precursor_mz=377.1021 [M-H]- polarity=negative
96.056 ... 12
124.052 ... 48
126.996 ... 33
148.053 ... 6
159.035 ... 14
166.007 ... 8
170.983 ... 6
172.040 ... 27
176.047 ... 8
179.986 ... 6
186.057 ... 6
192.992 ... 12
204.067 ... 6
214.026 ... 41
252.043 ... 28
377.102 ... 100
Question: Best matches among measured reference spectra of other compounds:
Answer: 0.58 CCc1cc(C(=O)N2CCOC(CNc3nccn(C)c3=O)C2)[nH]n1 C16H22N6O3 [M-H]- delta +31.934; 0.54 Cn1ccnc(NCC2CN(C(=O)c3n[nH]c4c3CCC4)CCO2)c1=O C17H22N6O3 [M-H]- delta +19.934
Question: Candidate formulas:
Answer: C17H19ClN4O4 (-0.3 ppm), C18H22F4S2 (-1.4 ppm), C14H20ClFN4O5 (-3.3 ppm), C26H18OS (+4.1 ppm), C9H24FN6O3PS2 (+5.5 ppm); 149 CHNOPSFCl formulas within 10 ppm
Question: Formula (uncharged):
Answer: C17H19ClN4O4
Question: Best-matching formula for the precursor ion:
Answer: C17H18ClN4O4-
Question: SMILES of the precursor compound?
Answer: N1(C(=O)c2cc(O)ccc2Cl)CCOC(CNc2nccn(C)c2=O)C1
Question: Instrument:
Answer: Bruker timsTOF Pro 2
Question: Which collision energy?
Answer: 40 eV
Question: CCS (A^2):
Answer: 185.8
